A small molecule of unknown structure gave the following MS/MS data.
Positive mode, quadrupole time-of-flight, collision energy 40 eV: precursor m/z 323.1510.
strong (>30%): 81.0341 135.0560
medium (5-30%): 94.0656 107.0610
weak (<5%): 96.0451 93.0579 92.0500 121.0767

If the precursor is [M+H]+, then M = 323.1510 - 1.0073 = 322.1437 Da.
39 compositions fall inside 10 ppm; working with C18H18N4O2 (+2.3 ppm; RDBE 12).
My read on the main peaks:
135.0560 C7H7N2O+, loss of C11H12N2O
107.0610 C6H7N2+, loss of C12H12N2O2
96.0451 C5H6NO+, loss of C13H13N3O
94.0656 C6H8N+, loss of C12H11N3O2
93.0579 C6H7N+, loss of C12H12N3O2
92.0500 C6H6N+, loss of C12H13N3O2
81.0341 C5H5O+, loss of C13H14N4O
Substructures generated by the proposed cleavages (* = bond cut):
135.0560 *C(=O)c1n[nH]c2c1CCC2
107.0610 *c1n[nH]c2c1CCC2
96.0451 *N(*)Cc1ccco1
94.0656 *Cc1cccnc1
Compound: N-[(furan-2-yl)methyl]-N-[(pyridin-3-yl)methyl]-1H,4H,5H,6H-cyclopenta[c]pyrazole-3-carboxamide. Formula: C18H18N4O2. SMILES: O=C(c1n[nH]c2c1CCC2)N(Cc1cccnc1)Cc1ccco1.
